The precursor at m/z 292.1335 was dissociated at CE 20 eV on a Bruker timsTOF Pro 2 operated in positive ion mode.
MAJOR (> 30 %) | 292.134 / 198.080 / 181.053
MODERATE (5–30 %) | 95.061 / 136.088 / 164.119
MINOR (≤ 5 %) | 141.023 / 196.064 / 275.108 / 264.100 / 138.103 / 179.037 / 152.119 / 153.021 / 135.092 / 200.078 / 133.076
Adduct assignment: [M+H]+
Computed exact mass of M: 291.1251
Q: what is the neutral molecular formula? C14H18ClN5
What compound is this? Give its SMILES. Cc1c[nH]nc1CNC1CCN(c2ncccc2Cl)C1
